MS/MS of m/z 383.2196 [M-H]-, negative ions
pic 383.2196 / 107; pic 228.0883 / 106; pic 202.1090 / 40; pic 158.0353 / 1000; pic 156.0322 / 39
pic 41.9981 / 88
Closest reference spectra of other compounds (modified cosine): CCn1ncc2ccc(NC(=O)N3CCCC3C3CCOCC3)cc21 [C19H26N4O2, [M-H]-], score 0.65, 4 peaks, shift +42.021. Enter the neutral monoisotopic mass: 384.2274. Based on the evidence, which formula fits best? C20H28N6O2. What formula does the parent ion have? C20H27N6O2-. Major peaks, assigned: 228.0883 C11H10N5O-, 202.1090 C10H12N5-, 41.9981 CNO-. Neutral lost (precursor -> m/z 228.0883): C9H17NO. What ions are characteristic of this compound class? 41.9981 = cyanate. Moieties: urea, benzene ring, pyrrolidine. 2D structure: CN(C)c1ncn(-c2cccc(NC(=O)N3CCC(C4CCOCC4)C3)c2)n1. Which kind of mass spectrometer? Orbitrap ID-X. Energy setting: NCE 45.
